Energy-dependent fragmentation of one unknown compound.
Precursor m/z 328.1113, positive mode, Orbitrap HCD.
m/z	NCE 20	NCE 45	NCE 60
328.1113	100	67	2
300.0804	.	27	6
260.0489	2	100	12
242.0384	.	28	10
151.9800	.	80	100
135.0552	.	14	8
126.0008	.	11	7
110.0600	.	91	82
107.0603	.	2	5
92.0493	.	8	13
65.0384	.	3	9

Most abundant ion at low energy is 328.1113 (C17H18N3O2S+); at high energy it is 151.9800 (C6H2NO2S+).
ADDUCT: [M+H]+
FRAGMENTS: 300.0804 C15H14N3O2S+, 260.0489 C12H10N3O2S+, 242.0384 C12H8N3OS+, 151.9800 C6H2NO2S+, 92.0493 C6H6N+
FORMULA: C17H17N3O2S
SMILES: O=c1c2sccc2n(CC2CCC2)c(=O)n1Cc1ccccn1
